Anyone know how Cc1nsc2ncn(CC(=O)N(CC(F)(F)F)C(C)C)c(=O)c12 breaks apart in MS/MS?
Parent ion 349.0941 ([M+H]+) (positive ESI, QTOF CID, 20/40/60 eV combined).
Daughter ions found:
140.032[13] "C4H5F3NO+"
140.069[7] "C5H9F3N+"
150.013[6]
168.023[18]
180.023[8]
307.048[17] "C10H10F3N4O2S+"
349.095[100] "C13H16F3N4O2S+"
